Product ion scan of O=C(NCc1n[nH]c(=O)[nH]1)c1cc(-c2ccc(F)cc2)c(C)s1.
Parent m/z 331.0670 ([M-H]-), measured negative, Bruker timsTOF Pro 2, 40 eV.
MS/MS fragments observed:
- SMALL (≤ 5 %): 189.0192,84.0207,68.0157
- MEDIUM (5–30 %): 171.0256,159.0604,111.0318
- LARGE (> 30 %): 191.0342,190.0263,139.0256,96.0206
